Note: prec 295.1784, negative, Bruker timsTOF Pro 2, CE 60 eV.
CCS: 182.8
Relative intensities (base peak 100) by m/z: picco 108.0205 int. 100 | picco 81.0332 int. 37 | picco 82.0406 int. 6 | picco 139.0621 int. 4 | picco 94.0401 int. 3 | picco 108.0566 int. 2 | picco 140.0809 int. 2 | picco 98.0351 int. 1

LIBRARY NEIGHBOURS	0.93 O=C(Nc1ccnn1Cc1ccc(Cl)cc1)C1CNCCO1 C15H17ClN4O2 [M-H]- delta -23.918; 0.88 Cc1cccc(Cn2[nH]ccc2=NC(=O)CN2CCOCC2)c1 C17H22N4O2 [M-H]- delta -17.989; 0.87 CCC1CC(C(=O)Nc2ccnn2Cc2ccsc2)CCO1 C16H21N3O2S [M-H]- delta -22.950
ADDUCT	[M-H]-
CANDIDATE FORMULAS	C14H24N4O3 (+2.8 ppm), C13H29ClN2O3 (-3.4 ppm), C8H25N8O2P (+6.3 ppm); 13 CHNOPSFCl formulas within 10 ppm
FORMULA	C14H24N4O3
FRAGMENTS	139.0621 C5H7N4O-, 108.0205 C4H2N3O-, 82.0406 C3H4N3-, 81.0332 C5H5O-
SMILES	COCCn1ccc(NC(=O)CNC(=O)CC(C)(C)C)n1
